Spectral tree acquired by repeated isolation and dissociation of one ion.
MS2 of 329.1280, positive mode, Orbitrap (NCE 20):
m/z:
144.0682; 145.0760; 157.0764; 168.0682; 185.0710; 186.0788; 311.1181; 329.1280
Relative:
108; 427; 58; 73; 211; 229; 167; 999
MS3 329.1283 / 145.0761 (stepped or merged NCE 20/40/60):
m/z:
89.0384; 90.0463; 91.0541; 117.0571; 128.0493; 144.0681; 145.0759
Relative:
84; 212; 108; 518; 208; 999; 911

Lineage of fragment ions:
C21H17N2O2+, minus C12H8O2 gives C9H9N2+
Ion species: [M+H]+. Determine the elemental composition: C21H16N2O2. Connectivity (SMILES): O=C(COc1cccc2ccccc12)Nc1cccc2cccnc12. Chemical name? 2-naphthalen-1-yloxy-N-quinolin-8-ylacetamide.
